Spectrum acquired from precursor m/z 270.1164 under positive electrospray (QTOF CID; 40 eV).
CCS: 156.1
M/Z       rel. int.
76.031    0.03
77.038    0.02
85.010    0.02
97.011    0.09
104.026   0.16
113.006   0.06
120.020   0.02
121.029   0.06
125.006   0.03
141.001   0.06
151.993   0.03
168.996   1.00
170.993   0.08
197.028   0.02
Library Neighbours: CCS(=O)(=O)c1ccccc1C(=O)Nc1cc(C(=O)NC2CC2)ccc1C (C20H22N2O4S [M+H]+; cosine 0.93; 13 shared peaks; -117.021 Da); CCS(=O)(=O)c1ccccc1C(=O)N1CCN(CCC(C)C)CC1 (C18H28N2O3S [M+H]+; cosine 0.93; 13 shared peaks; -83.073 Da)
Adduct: [M+H]+
Formula: C13H19NO3S
Precursor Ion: C13H20NO3S+
Fragments: 168.996 C7H5O3S+, 151.993 C7H4O2S+, 141.001 C6H5O2S+, 113.006 C5H5OS+, 104.026 C7H4O+, 97.011 C5H5S+
Groups: amide; sulfone; benzene ring
Smiles: CCC(C)NC(=O)c1ccccc1S(=O)(=O)CC
Name: N-(butan-2-yl)-2-(ethanesulfonyl)benzamide
